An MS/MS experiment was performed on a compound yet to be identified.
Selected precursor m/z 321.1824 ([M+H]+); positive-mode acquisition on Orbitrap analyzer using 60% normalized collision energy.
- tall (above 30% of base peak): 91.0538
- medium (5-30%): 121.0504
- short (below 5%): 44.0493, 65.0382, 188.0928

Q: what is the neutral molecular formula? C18H20N6. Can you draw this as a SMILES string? c1ccc(CN2CC3CN(c4ncnc5[nH]ncc45)CC3C2)cc1.
